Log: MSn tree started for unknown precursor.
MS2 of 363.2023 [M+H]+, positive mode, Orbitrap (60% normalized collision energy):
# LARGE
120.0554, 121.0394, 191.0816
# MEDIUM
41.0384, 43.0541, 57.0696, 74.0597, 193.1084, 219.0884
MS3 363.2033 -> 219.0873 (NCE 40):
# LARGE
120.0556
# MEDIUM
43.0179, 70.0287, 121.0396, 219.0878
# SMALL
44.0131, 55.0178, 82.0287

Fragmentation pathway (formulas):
C18H27N4O4+ -(C8H16O2)-> C10H11N4O2+
{"formula": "C18H26N4O4", "smiles": "CC(C)C(=O)Nc1ncccc1C(=O)NC1CN(C(=O)OC(C)(C)C)C1"}
